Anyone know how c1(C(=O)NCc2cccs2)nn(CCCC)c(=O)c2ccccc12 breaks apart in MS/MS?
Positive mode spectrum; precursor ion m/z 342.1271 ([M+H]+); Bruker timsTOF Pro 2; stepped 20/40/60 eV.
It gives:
97.012	100
102.035	2
130.030	8
145.041	3
173.036	3
202.062	3
229.098	7
286.065	4
342.128	98
